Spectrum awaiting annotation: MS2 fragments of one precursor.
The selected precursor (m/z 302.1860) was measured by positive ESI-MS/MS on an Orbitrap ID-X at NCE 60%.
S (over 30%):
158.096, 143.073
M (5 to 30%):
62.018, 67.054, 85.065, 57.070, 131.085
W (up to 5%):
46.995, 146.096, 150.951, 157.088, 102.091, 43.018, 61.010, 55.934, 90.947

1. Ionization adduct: [M+H]+
2. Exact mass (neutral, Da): 301.1790
3. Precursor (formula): C17H24N3O2+
4. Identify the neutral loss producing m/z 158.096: C6H12N2O2
5. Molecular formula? C17H23N3O2
6. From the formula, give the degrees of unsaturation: 8
7. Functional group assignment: urea; benzene ring; indole
8. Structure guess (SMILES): Cc1cccc2[nH]cc(CCNC(=O)NC3CCOCC3)c12
